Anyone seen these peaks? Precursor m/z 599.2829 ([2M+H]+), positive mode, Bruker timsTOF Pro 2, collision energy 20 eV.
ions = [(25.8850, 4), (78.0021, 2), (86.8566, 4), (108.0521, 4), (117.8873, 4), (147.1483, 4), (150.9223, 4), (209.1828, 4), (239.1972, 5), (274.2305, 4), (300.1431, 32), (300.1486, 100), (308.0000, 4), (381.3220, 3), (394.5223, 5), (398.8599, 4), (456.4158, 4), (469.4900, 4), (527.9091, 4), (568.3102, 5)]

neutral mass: 299.1382
formula: C15H17N5O2
precursor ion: C30H35N10O4+
smiles: c1[nH]c(C#N)cc1C(=O)N1CCOCC1c1c(C)n[nH]c1C
